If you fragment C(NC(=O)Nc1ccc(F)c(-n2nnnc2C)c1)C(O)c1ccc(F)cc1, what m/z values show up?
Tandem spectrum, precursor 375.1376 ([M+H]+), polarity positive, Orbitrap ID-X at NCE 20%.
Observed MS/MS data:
118.0650 | 72 C8H8N+; 125.0509 | 33 C6H6FN2+; 138.0713 | 797 C8H9FN+; 146.0712 | 23; 166.0775 | 999; 192.0567 | 312; 332.1203 | 52; 375.1369 | 50 C17H17F2N6O2+
